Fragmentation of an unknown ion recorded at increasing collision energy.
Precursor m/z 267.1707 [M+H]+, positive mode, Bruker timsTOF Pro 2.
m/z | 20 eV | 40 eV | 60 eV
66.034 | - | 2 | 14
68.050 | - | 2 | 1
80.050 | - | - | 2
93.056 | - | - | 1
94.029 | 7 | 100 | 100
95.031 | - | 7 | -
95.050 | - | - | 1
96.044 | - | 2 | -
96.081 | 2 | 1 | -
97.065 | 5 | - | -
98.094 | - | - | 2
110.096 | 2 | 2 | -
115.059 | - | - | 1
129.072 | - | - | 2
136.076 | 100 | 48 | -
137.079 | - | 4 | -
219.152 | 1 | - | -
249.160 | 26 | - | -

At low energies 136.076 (C8H10NO+) dominates the spectrum; 94.029 (C5H4NO+) does so at high energies.
{"fragments": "249.160 C14H21N2O2+, 136.076 C8H10NO+, 94.029 C5H4NO+, 66.034 C4H4N+", "formula": "C14H22N2O3", "smiles": "CC(C)n1cccc1C(=O)NCC1(O)CCOCC1"}
